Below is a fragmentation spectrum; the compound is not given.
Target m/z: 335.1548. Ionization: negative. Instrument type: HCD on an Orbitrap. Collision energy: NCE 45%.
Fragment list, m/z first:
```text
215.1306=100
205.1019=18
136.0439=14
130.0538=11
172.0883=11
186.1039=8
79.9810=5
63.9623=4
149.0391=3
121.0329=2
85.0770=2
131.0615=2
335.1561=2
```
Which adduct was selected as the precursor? [M-H]-. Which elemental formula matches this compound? C16H24N4O2S. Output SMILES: CCCCS(=O)(=O)N1CCN(Cc2nc3ccccc3[nH]2)CC1.
